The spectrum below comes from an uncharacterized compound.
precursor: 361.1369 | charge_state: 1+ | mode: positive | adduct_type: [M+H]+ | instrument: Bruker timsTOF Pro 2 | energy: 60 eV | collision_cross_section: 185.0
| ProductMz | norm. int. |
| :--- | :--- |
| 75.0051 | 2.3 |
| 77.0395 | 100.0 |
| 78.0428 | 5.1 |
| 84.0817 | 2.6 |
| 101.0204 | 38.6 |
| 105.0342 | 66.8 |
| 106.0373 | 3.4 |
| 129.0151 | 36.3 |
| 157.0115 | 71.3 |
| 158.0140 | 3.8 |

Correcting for [M+H]+, the parent compound comes out at 361.1369 - 1.0073 = 360.1296 Da.
With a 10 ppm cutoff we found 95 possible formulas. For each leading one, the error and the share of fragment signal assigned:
C16H19F3N2O4 -0.2 ppm, 100%
C9H19F3N8O2S -2.1 ppm, 100%
C19H18F2N2O3 +3.0 ppm, 99%
Fragment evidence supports C19H18F2N2O3 and C16H19F3N2O4 equally; accepted formula C19H18F2N2O3 at +3.0 ppm with RDBE 11.
Taking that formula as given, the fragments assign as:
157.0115 C7H3F2O2+, loss of C12H16N2O
129.0151 C6H3F2O+, loss of C13H16N2O2
101.0204 C5H3F2+, loss of C14H16N2O3
Candidate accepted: O=C(NC1CCN(C(=O)c2cc(F)c(O)c(F)c2)CC1)c1ccccc1, C19H18F2N2O3.
Isomers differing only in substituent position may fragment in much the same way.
